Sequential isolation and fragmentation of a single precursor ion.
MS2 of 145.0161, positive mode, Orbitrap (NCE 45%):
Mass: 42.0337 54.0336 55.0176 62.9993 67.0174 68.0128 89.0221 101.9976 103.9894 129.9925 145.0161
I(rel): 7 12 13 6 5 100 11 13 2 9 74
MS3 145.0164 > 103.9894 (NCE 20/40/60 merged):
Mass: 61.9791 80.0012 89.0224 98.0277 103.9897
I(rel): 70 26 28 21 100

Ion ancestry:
C5H6ClN2O+ -(C2H3N)-> C3H3ClNO+
- Ionized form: [M+H]+
- Assigned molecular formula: C5H5ClN2O
- Resolved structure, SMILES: COc1cnnc(Cl)c1
- Identify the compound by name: 3-CHLORO-5-METHOXYPYRIDAZINE
